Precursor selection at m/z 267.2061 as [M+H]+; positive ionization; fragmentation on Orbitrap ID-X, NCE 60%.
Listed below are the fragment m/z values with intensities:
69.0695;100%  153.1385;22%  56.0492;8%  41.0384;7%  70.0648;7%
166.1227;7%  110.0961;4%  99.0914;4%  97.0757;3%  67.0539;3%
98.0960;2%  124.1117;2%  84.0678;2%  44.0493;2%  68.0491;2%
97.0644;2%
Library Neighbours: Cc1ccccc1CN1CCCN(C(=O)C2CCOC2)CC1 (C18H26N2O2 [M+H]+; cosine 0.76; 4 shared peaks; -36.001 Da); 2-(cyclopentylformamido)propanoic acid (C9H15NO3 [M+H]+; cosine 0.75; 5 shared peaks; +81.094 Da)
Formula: C15H26N2O2
Rdbe: 4
Smiles: O=C(C1CCCC1)N1CCN(CC(O)C2CC2)CC1
